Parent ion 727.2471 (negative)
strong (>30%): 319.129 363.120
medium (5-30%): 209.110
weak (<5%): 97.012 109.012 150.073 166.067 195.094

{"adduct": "[2M-H]-", "formula": "C18H21FN2O3S", "smiles": "COc1cc(N2CCN(Cc3cc(C(=O)O)sc3C)CC2)ccc1F", "instrument": "Bruker timsTOF Pro 2", "collision_energy": "stepped 20/40/60 eV", "ccs": "267.1"}
